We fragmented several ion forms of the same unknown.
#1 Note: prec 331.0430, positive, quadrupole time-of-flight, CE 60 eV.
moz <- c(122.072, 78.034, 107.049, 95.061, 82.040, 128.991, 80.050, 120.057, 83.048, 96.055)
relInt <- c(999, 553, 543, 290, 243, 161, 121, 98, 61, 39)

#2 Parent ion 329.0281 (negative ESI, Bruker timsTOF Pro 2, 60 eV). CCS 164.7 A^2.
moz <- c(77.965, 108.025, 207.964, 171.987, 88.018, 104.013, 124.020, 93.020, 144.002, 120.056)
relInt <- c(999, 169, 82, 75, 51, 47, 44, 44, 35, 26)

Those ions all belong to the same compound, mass 330.0357 from 331.0430 as [M+H]+, 330.0354 from 329.0281 as [M-H]-.
Elemental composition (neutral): C12H12ClFN4O2S. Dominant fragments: from the [M+H]+ precursor, 128.991 C6H3ClF+; 96.055 C4H6N3+; 82.040 C3H4N3+. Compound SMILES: S(=O)(=O)(NC1(c2nnc[nH]2)CCC1)c1ccc(F)cc1Cl.
